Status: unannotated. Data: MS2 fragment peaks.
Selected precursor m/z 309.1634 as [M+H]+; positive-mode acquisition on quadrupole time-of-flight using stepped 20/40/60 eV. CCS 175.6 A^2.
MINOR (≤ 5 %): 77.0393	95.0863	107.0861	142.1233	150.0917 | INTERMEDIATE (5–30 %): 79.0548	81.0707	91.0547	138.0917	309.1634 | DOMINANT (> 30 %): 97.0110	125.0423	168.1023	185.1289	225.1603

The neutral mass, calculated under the [M+H]+ assumption, is 309.1634 - 1.0073 = 308.1561 Da.
10 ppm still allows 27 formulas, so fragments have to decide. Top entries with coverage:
C16H24N2O2S +0.9 ppm, 97%
C13H25FN2O3S -2.8 ppm, 94%
C9H21FN8OS +5.9 ppm, 60%
C14H23F3N2S +8.8 ppm, 54%
C12H20N8S +9.6 ppm, 54%
Formula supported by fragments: C16H24N2O2S, +0.9 ppm, RDBE 6.
Interpreting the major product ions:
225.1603 C12H21N2O2+, loss of C4H4S
185.1289 C9H17N2O2+, loss of C7H8S
168.1023 C9H14NO2+, loss of C7H11NS
125.0423 C7H9S+, loss of C9H16N2O2
97.0110 C5H5S+, loss of C11H20N2O2
Structure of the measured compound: N-[1-(thiophen-2-yl)propyl]-8-oxa-2-azaspiro[4.5]decane-2-carboxamide, C16H24N2O2S, CCC(NC(=O)N1CCC2(CCOCC2)C1)c1cccs1.
Stereo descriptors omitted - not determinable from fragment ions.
